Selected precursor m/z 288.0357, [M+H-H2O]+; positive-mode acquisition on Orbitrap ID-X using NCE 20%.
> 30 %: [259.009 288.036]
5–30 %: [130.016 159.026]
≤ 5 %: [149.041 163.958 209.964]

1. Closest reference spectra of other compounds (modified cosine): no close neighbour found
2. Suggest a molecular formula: C14H12ClN3OS
3. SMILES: OC(CNc1ncc(Cl)cn1)c1csc2ccccc12
